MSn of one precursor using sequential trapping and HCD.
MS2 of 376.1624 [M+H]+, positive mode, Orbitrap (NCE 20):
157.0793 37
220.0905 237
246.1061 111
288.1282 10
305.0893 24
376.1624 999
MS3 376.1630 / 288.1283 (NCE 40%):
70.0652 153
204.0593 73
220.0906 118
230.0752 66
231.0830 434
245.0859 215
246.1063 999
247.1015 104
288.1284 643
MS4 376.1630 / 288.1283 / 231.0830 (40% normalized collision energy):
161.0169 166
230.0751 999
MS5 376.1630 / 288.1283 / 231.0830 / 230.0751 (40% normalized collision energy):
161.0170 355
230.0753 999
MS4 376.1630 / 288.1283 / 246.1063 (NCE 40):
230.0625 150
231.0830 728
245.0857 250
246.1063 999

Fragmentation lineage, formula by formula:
C18H26N5S2+, minus C4H8S gives C14H18N5S+, minus C2H5N2 gives C12H13N3S+, minus H gives C12H12N3S+
C18H26N5S2+, minus C4H8S gives C14H18N5S+, minus CH2N2 gives C13H16N3S+
Formula	C18H25N5S2
Smiles	CC(C)c1cc2c(N3CCN(C4=NCC(C)(C)S4)CC3)ncnc2s1
Name	MI-3
